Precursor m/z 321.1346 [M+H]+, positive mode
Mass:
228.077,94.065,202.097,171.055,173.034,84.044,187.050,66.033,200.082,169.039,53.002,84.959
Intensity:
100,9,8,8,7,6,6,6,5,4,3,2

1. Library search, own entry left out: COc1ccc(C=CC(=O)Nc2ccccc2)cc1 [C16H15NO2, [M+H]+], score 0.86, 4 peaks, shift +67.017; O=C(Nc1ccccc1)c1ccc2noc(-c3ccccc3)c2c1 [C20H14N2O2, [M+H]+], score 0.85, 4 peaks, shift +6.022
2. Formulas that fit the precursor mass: C18H16N4O2 (0.0 ppm), C18H24OS2 (+1.5 ppm), C11H16N10S (-2.1 ppm), C11H22F2O8 (-3.0 ppm); 27 CHNOPSFCl formulas within 5 ppm
3. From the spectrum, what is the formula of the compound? C18H16N4O2
4. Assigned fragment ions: 228.077 C12H10N3O2+; 202.097 C11H12N3O+; 200.082 C11H10N3O+; 171.055 C10H7N2O+; 94.065 C6H8N+
5. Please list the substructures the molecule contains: urea; benzene ring
6. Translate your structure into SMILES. Cn1nc(-c2cccc(NC(=O)Nc3ccccc3)c2)ccc1=O
7. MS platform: Orbitrap ID-X
8. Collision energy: 60% (normalized)
